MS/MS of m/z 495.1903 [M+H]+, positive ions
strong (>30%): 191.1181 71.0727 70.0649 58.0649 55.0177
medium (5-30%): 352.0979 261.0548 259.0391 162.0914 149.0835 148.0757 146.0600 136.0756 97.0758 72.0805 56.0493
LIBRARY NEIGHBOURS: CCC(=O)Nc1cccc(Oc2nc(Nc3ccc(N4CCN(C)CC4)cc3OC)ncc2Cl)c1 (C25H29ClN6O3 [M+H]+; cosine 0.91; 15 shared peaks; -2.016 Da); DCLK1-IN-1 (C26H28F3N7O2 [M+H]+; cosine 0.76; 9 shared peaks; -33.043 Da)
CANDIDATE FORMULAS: C25H27ClN6O3 (-0.6 ppm), C14H33F2N8O3PS2 (+1.5 ppm), C15H27FN10O6S (+2.1 ppm), C30H26N2O5 (-2.3 ppm), C20H36Cl2F3N2O2P (-2.7 ppm); 173 CHNOPSFCl formulas within 5 ppm
FORMULA: C25H27ClN6O3
SMILES: C=CC(=O)Nc1cccc(Oc2nc(Nc3ccc(N4CCN(C)CC4)cc3OC)ncc2Cl)c1
INSTRUMENT: Orbitrap ID-X
COLLISION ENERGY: NCE 60
